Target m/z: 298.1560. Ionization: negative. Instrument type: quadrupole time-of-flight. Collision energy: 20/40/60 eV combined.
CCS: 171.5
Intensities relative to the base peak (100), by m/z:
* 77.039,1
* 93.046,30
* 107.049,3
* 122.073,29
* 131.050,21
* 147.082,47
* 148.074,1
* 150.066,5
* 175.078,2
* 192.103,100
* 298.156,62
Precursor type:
[M-H]-
What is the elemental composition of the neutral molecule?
C17H21N3O2
Inferred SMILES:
CC(O)(CCc1ccccc1)C(=O)N1CCc2[nH]ncc2C1
